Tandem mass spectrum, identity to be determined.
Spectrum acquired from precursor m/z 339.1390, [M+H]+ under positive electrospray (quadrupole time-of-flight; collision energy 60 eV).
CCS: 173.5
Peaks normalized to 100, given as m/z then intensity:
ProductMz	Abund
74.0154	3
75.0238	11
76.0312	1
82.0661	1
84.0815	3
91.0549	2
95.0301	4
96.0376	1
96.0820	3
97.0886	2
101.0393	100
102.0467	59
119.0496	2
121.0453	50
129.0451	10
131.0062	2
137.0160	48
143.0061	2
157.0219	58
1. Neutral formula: C16H20ClFN4O
2. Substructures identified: alcohol, tertiary amine, benzene ring, piperidine, aryl fluoride, aryl chloride
3. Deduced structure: C(O)c1cn(C2CCCN(CCc3c(F)cccc3Cl)C2)nn1
